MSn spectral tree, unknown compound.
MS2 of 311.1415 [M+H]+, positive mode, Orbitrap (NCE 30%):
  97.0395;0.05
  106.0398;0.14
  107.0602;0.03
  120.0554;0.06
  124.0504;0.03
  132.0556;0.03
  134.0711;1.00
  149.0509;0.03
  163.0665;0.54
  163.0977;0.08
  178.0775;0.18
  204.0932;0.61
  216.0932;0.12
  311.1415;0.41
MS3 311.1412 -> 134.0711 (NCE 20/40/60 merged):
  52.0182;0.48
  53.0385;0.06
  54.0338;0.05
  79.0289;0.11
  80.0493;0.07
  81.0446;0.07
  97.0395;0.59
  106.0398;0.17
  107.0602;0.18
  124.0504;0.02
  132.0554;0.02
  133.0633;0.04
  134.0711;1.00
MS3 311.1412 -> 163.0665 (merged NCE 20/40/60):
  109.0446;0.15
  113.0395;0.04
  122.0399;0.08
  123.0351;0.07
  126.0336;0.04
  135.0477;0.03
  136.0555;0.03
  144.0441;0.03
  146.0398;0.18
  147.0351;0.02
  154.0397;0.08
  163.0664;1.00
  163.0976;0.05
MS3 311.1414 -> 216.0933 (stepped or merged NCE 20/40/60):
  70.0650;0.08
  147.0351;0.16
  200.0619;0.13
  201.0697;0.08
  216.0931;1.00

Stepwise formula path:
C16H16FN6+ -(C9H8FN3)-> C7H8N3+
C16H16FN6+ -(C4H5N3)-> C12H11FN3+
Question: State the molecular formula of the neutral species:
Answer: C16H15FN6
Question: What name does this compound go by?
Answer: 6-fluoro-N-methyl-N-[1-(pyrazin-2-yl)azetidin-3-yl]quinazolin-4-amine
Question: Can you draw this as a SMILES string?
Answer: CN(c1ncnc2ccc(F)cc12)C1CN(c2cnccn2)C1
